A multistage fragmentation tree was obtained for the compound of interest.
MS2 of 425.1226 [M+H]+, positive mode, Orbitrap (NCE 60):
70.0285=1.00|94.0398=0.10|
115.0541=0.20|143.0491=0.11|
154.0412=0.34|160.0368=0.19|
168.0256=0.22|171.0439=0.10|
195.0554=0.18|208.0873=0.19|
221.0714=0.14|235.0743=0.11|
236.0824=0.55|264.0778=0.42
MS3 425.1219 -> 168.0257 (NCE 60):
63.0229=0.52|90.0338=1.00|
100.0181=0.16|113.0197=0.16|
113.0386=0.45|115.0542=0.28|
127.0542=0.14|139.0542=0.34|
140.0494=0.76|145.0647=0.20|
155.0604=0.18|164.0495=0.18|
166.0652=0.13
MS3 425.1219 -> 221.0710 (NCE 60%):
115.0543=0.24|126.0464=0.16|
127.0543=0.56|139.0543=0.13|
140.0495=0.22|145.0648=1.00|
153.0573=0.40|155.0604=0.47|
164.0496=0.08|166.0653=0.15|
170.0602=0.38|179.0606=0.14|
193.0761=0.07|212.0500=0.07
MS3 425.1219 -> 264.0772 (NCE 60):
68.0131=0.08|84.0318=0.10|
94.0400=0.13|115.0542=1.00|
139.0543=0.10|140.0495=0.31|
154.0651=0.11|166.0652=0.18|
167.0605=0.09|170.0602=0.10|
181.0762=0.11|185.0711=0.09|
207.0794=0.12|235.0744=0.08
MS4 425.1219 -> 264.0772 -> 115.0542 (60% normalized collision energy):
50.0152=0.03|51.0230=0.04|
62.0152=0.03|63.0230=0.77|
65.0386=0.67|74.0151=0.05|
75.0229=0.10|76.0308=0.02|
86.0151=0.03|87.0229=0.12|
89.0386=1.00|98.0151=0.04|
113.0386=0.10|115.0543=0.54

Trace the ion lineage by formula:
C22H16F3N4O2+ -(C14H12FN3O)-> C8H4F2NO+
C22H16F3N4O2+ -(C8H7F3N2O)-> C14H9N2O+
C22H16F3N4O2+ -(C7H6F3N)-> C15H10N3O2+ -(C6H3N3O2)-> C9H7+
1. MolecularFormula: C22H15F3N4O2
2. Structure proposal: Nc1nccc(Oc2ccc3c(C(=O)Nc4cccc(C(F)(F)F)c4)cccc3c2)n1
